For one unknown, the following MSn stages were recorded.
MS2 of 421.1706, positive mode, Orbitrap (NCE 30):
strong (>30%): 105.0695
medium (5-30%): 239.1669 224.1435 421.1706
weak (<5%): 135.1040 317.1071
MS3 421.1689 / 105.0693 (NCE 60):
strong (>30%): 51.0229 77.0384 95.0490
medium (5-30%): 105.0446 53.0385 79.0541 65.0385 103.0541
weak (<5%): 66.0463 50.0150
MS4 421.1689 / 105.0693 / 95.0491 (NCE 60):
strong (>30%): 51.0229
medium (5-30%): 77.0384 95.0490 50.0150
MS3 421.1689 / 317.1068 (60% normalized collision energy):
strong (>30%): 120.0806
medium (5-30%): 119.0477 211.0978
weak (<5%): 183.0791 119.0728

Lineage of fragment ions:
C23H25N4O2S+, minus C15H16N4O2S gives C8H9+
C23H25N4O2S+, minus C8H8 gives C15H17N4O2S+
How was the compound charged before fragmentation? [M+H]+
MolecularFormula: C23H24N4O2S
Proposed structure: c1cccc(CN(c2ccc(C(C)C)cc2)S(=O)(=O)c2cccn3cnnc23)c1C
